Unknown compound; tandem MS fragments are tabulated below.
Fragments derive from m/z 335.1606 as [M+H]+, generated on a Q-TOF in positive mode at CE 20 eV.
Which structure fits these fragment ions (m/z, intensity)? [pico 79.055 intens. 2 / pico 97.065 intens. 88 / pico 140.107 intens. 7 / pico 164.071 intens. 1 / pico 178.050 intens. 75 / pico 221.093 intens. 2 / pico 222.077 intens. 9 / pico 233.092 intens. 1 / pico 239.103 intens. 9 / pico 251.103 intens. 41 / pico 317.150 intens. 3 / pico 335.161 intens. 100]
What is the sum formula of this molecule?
C17H22N2O5
Structure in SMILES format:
NC(=O)COc1cccc(C(=O)N2CCOC3(CCCOC3)C2)c1
